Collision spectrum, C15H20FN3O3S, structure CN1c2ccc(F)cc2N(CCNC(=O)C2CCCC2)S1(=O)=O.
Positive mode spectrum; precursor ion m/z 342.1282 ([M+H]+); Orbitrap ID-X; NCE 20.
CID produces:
ProductMz|Abund|annotation
69.0697|0.44|C5H9+
97.0646|0.29|C6H9O+
140.1068|0.04|C8H14NO+
153.0821|0.22|C8H10FN2+
165.0821|0.36|C9H10FN2+
246.0706|1.00|C9H13FN3O2S+
278.1664|0.03|C15H21FN3O+
342.1277|0.17|C15H21FN3O3S+
